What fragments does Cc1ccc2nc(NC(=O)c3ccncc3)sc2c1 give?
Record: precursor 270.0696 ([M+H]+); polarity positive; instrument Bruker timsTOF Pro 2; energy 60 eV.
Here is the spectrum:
77.0387 0.133 [C6H5+], 78.0338 0.154 [C5H4N+], 79.0416 1.000 [C5H5N+], 80.0494 0.889 [C5H6N+], 92.0494 0.067, 109.0112 0.094, 119.0603 0.066, 120.0454 0.116, 121.0109 0.128, 123.0265 0.122, 136.0221 0.400 [C7H6NS+], 163.0332 0.229 [C8H7N2S+], 164.0170 0.668, 183.0914 0.063, 191.0275 0.373 [C9H7N2OS+], 200.0434 0.103
CCS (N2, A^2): 164.8
